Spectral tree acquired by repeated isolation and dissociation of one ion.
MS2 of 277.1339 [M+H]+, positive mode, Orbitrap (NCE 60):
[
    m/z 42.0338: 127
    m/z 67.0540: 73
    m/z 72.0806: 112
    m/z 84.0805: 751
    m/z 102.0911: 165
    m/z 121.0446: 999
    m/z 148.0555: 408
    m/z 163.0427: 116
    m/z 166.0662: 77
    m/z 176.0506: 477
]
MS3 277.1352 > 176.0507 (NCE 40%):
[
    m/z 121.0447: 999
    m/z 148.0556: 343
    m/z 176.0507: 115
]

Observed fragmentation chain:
C15H18FN2O2+ -(C5H11NO)-> C10H7FNO+
Formula: C15H17FN2O2. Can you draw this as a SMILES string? Cc1cc(F)cc2[nH]c(C(=O)NC3(CCO)CC3)cc12.
